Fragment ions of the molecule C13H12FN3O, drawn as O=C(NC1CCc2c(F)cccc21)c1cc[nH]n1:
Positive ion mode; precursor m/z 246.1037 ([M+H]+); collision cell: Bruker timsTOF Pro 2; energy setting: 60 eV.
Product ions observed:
95.0254	754	C4H3N2O+
109.0450	316	C7H6F+
115.0550	999
133.0448	422	C9H6F+
